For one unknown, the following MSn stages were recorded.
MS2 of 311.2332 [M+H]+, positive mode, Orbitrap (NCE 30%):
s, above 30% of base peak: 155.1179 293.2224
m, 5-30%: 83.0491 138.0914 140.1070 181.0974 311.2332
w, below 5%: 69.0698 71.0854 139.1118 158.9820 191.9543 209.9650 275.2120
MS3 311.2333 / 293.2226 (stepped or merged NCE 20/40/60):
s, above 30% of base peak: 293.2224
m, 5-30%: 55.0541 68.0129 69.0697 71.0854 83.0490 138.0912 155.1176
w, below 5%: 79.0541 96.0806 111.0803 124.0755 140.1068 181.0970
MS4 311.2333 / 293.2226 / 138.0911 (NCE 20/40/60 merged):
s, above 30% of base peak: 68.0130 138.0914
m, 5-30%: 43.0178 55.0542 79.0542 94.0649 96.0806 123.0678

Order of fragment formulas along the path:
C17H31N2O3+, minus H2O gives C17H29N2O2+, minus C9H17NO gives C8H12NO+
{"formula": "C17H30N2O3", "smiles": "C(O)(CCCCC)CCC(=O)NNC1=CC(=O)CC(C)(C)C1"}
